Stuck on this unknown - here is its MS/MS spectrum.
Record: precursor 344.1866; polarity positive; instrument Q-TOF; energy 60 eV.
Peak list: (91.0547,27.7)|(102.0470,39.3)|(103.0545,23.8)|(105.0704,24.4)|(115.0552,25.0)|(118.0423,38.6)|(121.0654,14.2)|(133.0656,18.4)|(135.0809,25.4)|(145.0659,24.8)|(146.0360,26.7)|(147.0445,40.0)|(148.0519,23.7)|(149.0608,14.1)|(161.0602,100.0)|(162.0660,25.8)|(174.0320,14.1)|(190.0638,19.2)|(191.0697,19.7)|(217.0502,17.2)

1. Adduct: [M+H]+
2. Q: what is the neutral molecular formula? C20H25NO4
3. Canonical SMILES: COc1ccc2c(CC(=O)N(C3CC3)C(C)C(C)C)cc(=O)oc2c1
